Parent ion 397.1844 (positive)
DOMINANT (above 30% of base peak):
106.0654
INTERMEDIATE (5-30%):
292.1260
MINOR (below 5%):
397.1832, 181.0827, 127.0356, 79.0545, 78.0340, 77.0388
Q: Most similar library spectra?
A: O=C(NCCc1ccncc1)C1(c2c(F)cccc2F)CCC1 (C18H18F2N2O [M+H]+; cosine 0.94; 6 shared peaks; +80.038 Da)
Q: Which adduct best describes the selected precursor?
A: [M+H]+
Q: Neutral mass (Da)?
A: 396.1762
Q: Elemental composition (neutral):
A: C22H22F2N4O
Q: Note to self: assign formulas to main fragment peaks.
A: 292.1260 C15H16F2N3O+; 181.0827 C11H11F2+; 127.0356 C7H5F2+; 106.0654 C7H8N+
Q: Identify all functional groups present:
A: amide; benzene ring; pyridine; pyrazole; aryl fluoride
Q: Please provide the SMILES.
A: O=C(Nc1ccn(CCc2ccncc2)n1)C1(c2ccc(F)cc2F)CCCC1
Q: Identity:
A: 1-(2,4-difluorophenyl)-N-{1-[2-(pyridin-4-yl)ethyl]-1H-pyrazol-3-yl}cyclopentane-1-carboxamide
Q: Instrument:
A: Bruker timsTOF Pro 2
Q: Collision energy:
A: 20/40/60 eV combined
Q: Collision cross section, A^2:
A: 187.7
